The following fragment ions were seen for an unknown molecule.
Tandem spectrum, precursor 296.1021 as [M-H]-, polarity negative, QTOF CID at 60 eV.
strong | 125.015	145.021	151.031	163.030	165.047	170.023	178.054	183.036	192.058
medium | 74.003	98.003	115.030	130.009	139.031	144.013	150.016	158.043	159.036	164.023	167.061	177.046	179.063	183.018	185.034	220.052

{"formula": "C14H14F3N3O", "smiles": "C1CC(Nc2cc(C#N)ccc2C(F)(F)F)CN(C)C1=O"}
